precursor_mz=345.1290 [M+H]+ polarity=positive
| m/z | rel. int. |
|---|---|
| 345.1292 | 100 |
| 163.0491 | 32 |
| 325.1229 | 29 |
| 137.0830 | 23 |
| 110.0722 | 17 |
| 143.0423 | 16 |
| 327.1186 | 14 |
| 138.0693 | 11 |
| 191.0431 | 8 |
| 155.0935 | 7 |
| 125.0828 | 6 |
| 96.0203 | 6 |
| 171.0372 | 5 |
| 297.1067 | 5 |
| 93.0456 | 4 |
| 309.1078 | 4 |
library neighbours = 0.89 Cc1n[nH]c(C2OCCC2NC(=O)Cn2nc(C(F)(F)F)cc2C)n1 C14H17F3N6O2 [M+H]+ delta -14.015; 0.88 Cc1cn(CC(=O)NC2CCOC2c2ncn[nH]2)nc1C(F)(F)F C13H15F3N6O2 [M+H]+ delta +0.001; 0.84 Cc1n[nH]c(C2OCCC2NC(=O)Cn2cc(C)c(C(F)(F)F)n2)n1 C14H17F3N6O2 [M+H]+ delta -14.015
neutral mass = 344.1209
candidate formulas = C13H15F3N6O2 (+2.5 ppm), C13H23F3N2OS2 (+3.9 ppm), C10H16N8O6 (+7.1 ppm), C14H20F4O5 (-8.6 ppm); 82 CHNOPSFCl formulas within 10 ppm
formula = C13H15F3N6O2
smiles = Cc1cc(C(F)(F)F)nn1CC(=O)NC1CCOC1c1ncn[nH]1
instrument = Bruker timsTOF Pro 2
collision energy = 20/40/60 eV combined
ccs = 168.0
